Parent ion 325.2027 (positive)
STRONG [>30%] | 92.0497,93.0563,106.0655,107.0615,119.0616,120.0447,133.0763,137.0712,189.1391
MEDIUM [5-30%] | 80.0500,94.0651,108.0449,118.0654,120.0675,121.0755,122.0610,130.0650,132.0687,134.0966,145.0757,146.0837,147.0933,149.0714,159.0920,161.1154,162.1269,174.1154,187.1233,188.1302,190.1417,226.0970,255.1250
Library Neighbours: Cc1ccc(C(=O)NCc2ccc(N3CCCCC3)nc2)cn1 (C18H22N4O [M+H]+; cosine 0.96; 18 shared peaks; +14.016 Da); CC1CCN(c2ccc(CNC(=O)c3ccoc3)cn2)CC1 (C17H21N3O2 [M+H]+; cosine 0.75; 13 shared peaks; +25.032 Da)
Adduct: [M+H]+
Neutral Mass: 324.1950
Candidate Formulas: C11H26ClFN8 (+0.4 ppm), C19H24N4O (+1.3 ppm), C12H21FN10 (+6.0 ppm), C16H28N4OS (-9.1 ppm), C19H29FOS (+9.6 ppm); 24 CHNOPSFCl formulas within 10 ppm
Formula: C19H24N4O
Smiles: c1cc(C)ncc1C(=O)NCc1ccc(N2CCC(C)CC2)nc1
Instrument: Bruker timsTOF Pro 2
Collision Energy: 60 eV
Ccs: 189.8
